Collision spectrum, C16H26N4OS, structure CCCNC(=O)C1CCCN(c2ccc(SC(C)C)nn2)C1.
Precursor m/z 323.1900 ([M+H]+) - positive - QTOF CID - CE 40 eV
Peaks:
94.066:12 (C6H8N+) / 129.013:17 / 140.029:2 (C5H6N3S+) / 154.124:6 (C9H16NO+) / 161.095:2 / 166.044:5 (C7H8N3S+) / 188.083:6 (C10H10N3O+) / 189.091:7 (C10H11N3O+) / 194.076:28 (C9H12N3S+) / 204.060:9 (C10H10N3S+) / 221.086:5 (C10H13N4S+) / 222.070:100 (C10H12N3OS+) / 236.122:5 (C12H18N3S+) / 263.133:4 (C13H19N4S+) / 264.118:20 (C13H18N3OS+) / 281.144:2 (C13H21N4OS+)
CCS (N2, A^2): 182.4
